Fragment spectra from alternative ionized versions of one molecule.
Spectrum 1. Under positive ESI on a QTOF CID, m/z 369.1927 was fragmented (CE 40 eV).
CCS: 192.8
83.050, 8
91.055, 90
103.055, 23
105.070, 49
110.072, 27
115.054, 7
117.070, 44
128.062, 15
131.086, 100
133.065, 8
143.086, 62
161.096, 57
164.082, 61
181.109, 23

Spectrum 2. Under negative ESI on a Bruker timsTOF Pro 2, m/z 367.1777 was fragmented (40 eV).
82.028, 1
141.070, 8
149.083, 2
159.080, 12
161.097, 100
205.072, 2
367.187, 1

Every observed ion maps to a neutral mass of 368.1854 from 369.1927 as [M+H]+, 368.1850 from 367.1777 as [M-H]-.
FORMULA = C20H24N4O3
FRAGMENTS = from the [M-H]- precursor, 161.097 C11H13O-; 159.080 C11H11O-; 141.070 C11H9-
SMILES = Cn1cc(N2CCC(NC(=O)C3(c4ccccc4)CCOCC3)C2=O)cn1
